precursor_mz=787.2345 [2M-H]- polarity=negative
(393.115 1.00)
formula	C19H18N6O2S
precursor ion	C38H35N12O4S2-
rdbe	14
instrument	Bruker timsTOF Pro 2
collision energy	20 eV
ccs	277.4
